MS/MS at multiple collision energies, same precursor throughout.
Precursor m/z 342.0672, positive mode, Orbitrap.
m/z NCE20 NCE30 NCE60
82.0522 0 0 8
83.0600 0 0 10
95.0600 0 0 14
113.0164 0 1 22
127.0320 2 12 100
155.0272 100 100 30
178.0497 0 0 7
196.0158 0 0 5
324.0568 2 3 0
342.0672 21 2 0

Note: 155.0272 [C6H7N2OS+] is the top peak at low CE, replaced by 127.0320 [C5H7N2S+] once the energy is high.
1. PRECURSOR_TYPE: [M+H]+
2. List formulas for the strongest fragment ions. 155.0272 C6H7N2OS+, 127.0320 C5H7N2S+, 113.0164 C4H5N2S+
3. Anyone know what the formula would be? C14H16ClN3O3S
4. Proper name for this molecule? N-(5-chloro-2,4-dimethoxyphenyl)-2-[(1-methyl-1H-imidazol-2-yl)sulfanyl]acetamide
5. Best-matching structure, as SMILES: n1(C)ccnc1SCC(=O)Nc1cc(Cl)c(OC)cc1OC
